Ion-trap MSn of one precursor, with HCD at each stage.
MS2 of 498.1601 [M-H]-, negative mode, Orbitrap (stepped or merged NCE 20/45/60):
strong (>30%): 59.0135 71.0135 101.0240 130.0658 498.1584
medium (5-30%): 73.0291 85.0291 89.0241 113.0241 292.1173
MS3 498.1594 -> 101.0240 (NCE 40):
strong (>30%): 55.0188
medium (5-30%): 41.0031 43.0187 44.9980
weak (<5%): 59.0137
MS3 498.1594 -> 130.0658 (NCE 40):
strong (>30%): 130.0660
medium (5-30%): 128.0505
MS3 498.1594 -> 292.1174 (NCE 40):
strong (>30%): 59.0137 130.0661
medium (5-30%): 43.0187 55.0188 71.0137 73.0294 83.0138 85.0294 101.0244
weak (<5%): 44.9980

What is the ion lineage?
C22H28NO12- -(C18H23NO9)-> C4H5O3-
C22H28NO12- -(C13H20O12)-> C9H8N-
C22H28NO12- -(C7H10O7)-> C15H18NO5-
{"formula": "C22H29NO12", "class": "Nucleosides, nucleotides, and analogues > Nucleoside and nucleotide analogues > 1-pyranosylindoles", "smiles": "O=C(O)Cc1cn(C2OC(CO)C(O)C(O)C2OC2OC(CO)C(O)C(O)C2O)c2ccccc12"}
